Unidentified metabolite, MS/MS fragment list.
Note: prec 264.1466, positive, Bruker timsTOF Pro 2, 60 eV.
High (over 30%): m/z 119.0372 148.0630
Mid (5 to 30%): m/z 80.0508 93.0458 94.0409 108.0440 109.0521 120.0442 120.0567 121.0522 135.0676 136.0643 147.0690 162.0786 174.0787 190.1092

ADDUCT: [M+H]+
FRAGMENTS: 162.0786 C7H8N5+, 148.0630 C6H6N5+, 147.0690 C7H7N4+, 136.0643 C5H6N5+, 121.0522 C5H5N4+, 119.0372 C5H3N4+, 108.0440 C6H6NO+, 80.0508 C5H6N+
FORMULA: C12H17N5O2
RDBE: 7
SMILES: CC1(C)CN(c2ncnc3[nH]ncc23)CC(CO)O1
